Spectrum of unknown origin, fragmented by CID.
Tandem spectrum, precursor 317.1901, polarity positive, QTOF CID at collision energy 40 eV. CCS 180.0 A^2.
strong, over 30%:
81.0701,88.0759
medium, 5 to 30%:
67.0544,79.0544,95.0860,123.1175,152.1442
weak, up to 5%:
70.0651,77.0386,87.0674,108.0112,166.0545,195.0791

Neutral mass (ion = [M+H]+): 317.1901 - 1.0073 = 316.1828 Da.
Of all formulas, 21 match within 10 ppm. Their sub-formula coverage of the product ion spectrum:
C13H22F2N6O +1.6 ppm, 99%
C15H28N2O3S +2.4 ppm, 100%
C16H21FN6 +5.2 ppm, 100%
C15H25FN2O4 +9.5 ppm, 98%
Both C15H28N2O3S and C16H21FN6 annotate the same product ions, yet the formula is C15H28N2O3S (+2.4 ppm, RDBE 3).
Going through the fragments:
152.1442 C10H18N+, loss of C5H11NO3S
123.1175 C9H15+, loss of C6H14N2O3S
95.0860 C7H11+, loss of C8H18N2O3S
88.0759 C4H10NO+, loss of C11H19NO2S
81.0701 C6H9+, loss of C9H20N2O3S
79.0544 C6H7+, loss of C9H22N2O3S
67.0544 C5H7+, loss of C10H22N2O3S
All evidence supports C15H28N2O3S with the connectivity O=S(=O)(CCNC1CCCC(C2CC2)C1)N1CCOCC1.
Why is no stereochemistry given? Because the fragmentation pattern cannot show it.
